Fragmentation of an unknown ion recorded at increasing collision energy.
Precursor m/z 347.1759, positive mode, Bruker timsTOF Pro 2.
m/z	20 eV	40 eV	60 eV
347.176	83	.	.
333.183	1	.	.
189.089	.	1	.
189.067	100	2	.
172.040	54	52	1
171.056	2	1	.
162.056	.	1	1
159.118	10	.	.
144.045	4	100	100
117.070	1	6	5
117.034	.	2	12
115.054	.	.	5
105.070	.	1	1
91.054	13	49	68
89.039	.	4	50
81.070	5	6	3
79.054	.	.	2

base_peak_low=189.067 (C10H9N2O2+); base_peak_high=144.045 (C9H6NO+)
1. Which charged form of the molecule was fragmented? [M+H]+
2. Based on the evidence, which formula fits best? C22H22N2O2
3. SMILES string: O=C(NC1CCCC(c2ccccc2)C1)c1cc2ccccc2c(=O)[nH]1
4. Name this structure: 1-oxo-N-(3-phenylcyclohexyl)-1,2-dihydroisoquinoline-3-carboxamide
